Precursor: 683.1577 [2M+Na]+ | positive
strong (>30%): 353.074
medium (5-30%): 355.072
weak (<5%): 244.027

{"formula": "C17H15FN2O2S", "instrument": "Bruker timsTOF Pro 2", "collision_energy": "20 eV", "ccs": "242.5"}
